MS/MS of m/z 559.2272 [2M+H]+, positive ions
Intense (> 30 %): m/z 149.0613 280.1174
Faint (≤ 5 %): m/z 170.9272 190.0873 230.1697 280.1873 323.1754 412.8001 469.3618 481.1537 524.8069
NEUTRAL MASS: 279.1107
FORMULA: C14H17NO5
SMILES: COc1ccc(C(=O)N2CCOCC2C(=O)O)c(C)c1
INSTRUMENT: Bruker timsTOF Pro 2
COLLISION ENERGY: 20 eV
CCS: 222.5
